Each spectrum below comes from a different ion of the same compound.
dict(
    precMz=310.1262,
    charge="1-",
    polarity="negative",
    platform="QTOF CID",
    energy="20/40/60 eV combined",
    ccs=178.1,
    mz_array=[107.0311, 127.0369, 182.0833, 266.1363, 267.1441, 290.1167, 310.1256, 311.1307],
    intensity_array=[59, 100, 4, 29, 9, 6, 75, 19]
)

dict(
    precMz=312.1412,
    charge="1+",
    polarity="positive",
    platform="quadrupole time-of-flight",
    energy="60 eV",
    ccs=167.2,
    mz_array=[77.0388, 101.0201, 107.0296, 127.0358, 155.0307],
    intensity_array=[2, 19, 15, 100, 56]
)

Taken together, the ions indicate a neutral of 311.1335 from 310.1262 as [M-H]-, 311.1339 from 312.1412 as [M+H]+.
FORMULA	C16H19F2NO3
FRAGMENTS	from the [M+H]+ precursor, 155.0307 C8H5F2O+, 127.0358 C7H5F2+, 107.0296 C7H4F+
SMILES	Cc1cc(F)c(C(=O)N2CCCCC2CCC(=O)O)cc1F
